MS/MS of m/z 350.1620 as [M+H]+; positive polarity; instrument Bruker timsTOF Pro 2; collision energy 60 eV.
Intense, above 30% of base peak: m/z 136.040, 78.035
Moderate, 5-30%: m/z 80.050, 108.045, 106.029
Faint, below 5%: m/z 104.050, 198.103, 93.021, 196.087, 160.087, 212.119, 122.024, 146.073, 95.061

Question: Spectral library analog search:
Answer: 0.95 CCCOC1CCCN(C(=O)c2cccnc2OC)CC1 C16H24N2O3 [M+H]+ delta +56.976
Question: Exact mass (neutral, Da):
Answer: 349.1539
Question: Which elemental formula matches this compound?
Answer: C19H19N5O2
Question: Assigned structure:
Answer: COc1ncccc1C(=O)N1CCCC1c1nc(-c2ccccc2)n[nH]1
